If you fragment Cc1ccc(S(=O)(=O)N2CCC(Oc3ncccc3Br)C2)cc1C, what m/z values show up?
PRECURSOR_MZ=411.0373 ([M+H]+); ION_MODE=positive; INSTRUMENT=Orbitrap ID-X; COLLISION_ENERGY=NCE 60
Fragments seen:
68.0491 12, 79.0538 19, 103.0539 11, 105.0695 100, 123.0800 54, 133.0757 81, 169.0317 8, 173.9548 59.
